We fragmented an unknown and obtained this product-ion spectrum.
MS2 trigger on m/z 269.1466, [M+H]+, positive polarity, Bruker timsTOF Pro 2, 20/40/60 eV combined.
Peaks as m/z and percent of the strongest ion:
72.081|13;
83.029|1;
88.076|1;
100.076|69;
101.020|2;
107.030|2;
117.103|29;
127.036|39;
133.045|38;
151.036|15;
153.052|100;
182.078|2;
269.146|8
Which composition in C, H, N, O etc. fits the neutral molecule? C14H18F2N2O. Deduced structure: C1Cc2c(F)cc(F)cc2C1NCC(C)(C)C(N)=O.
